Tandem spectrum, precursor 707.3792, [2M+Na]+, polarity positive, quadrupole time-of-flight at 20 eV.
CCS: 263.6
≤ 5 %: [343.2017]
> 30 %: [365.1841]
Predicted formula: C20H26N2O3
Molecular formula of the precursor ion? C40H52N4NaO6+
For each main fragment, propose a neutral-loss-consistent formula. 365.1841 C20H26N2NaO3+
